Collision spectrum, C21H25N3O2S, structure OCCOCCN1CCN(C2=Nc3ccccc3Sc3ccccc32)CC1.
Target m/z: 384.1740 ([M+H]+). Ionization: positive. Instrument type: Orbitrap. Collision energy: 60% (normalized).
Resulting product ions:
DOMINANT: 210.037 [C13H8NS+]; 221.107 [C15H13N2+]
INTERMEDIATE: 70.065 [C4H8N+]; 247.123 [C17H15N2+]; 253.079 [C15H13N2S+]; 279.095 [C17H15N2S+]
MINOR: 45.033 [C2H5O+]; 177.057 [C13H7N+]; 183.026 [C12H7S+]; 196.076; 201.037; 209.029 [C13H7NS+]; 219.092 [C15H11N2+]; 228.048
